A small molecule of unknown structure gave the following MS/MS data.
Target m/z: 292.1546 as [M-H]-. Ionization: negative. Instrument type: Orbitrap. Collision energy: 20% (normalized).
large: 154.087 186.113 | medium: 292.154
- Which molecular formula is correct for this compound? C16H23NO4
- Assigned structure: CCCCCC(=O)NC(Cc1ccc(O)cc1)C(=O)OC
- Title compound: Defensamide
